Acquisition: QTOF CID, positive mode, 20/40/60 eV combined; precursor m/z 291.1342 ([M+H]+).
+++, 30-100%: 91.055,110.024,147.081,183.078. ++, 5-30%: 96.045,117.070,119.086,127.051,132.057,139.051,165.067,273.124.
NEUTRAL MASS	290.1267
FORMULA	C15H18N2O4
SMILES	C(NC(=O)c1cc(C)on1)C(O)COc1cccc(C)c1
NAME	N-[2-hydroxy-3-(3-methylphenoxy)propyl]-5-methyl-1,2-oxazole-3-carboxamide
